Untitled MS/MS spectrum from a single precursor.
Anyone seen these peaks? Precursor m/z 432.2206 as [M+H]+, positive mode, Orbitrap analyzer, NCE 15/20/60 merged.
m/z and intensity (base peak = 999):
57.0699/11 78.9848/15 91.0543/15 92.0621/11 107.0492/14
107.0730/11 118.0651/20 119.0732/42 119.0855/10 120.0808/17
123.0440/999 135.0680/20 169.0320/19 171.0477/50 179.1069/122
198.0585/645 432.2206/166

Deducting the [M+H]+ adduct from the precursor gives 432.2206 - 1.0073 = 431.2133 Da.
Q: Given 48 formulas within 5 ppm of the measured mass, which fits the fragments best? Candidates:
C24H33NO4S +0.7 ppm, 100%
C17H33N7O2S2 -0.9 ppm, 100%
C21H34FNO5S -2.0 ppm, 100%
C19H34ClN5O2S +2.7 ppm, 100%
C18H34N5O3PS +3.1 ppm, 100%
Equally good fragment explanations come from C24H33NO4S and C17H33N7O2S2. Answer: C24H33NO4S, with +0.7 ppm error and RDBE 9.
Top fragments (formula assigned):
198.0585 C9H12NO2S+, loss of C15H22O2
179.1069 C11H15O2+, loss of C13H19NO2S
171.0477 C8H11O2S+, loss of C16H23NO2
123.0440 C7H7O2+, loss of C17H27NO2S
119.0732 C8H9N+, loss of C16H25O4S
Substructures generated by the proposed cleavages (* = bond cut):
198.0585 *N1Cc2ccc(S(C)(=O)=O)cc2C1
179.1069 *Cc1ccc(O)c(OC(C)(C)C)c1
123.0440 *Cc1ccc(O)c(O*)c1
119.0732 *c1ccc2c(c1)CN(*)C2
These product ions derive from CC(C)(C)Oc1cc(CCC(C)(C)N2Cc3ccc(S(C)(=O)=O)cc3C2)ccc1O, molecular formula C24H33NO4S.
